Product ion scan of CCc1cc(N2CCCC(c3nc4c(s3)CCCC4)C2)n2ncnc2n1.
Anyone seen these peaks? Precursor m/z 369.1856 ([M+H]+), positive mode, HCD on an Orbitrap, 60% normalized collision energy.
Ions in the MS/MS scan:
ABUNDANT, 30-100%: 206.0996 [C12H16NS+]	152.0526 [C8H10NS+]	178.0683 [C10H12NS+]	216.1243 [C11H14N5+]	176.0929 [C8H10N5+]. LESS ABUNDANT, 5-30%: 191.0760 [C11H13NS+]	177.0605 [C10H11NS+]	190.0683 [C11H12NS+].
